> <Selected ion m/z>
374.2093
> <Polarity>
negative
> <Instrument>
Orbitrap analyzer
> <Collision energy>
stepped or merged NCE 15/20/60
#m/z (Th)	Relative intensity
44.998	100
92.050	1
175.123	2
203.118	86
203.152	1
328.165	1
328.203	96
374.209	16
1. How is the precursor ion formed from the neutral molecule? [M+HCOO]-
2. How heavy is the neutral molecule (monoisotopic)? 329.2103
3. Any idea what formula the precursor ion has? C20H28N3O4-
4. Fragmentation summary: 328.203 C19H26N3O2-; 203.118 C12H15N2O-
5. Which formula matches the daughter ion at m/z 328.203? C19H26N3O2-
6. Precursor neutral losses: CH2O2 (formic acid from the adduct) to 328.203
7. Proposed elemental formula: C19H27N3O2
8. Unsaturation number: 8
9. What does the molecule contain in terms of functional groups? amide; urea; benzene ring; piperidine
10. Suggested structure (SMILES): O=C(Nc1cccc(C(=O)N2CCCCC2)c1)NC1CCCCC1
